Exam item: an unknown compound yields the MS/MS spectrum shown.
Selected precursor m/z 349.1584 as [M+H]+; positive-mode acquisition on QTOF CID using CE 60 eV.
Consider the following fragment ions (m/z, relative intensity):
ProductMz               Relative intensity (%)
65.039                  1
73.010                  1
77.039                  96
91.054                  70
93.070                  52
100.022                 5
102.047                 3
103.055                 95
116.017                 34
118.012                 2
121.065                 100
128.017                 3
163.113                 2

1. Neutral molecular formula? C18H24N2O3S
2. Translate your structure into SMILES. Cc1csc(=O)n1CCC(=O)NC(C)c1cccc(OC(C)C)c1
